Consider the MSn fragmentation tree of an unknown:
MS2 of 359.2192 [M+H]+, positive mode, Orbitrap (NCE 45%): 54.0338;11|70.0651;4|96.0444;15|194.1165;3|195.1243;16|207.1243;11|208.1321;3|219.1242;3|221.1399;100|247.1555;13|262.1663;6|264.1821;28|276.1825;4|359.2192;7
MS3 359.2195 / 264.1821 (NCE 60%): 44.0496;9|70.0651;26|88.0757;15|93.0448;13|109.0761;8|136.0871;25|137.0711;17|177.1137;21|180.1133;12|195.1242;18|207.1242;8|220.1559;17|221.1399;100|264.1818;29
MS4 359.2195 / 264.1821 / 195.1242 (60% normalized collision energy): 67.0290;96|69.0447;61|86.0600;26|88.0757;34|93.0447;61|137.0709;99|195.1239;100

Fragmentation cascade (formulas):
C18H27N6O2+, minus C5H5NO gives C13H22N5O+, minus C4H7N gives C9H15N4O+
Question: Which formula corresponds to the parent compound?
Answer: C18H26N6O2
Question: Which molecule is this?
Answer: 4-(2-methyl-6-{4-[(5-methyl-1,2-oxazol-4-yl)methyl]piperazin-1-yl}pyrimidin-4-yl)morpholine
Question: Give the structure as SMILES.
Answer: Cc1nc(N2CCOCC2)cc(N2CCN(Cc3cnoc3C)CC2)n1
